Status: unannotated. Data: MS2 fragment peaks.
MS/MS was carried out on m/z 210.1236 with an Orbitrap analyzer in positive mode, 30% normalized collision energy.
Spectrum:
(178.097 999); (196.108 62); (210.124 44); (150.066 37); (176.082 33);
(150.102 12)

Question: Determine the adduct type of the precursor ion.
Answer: [M+H]+
Question: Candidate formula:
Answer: C10H15N3O2
Question: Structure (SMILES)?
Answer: COC(=O)c1cnc(C2CCNCC2)[nH]1
Question: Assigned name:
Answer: methyl 2-(piperidin-4-yl)-1H-imidazole-4-carboxylate
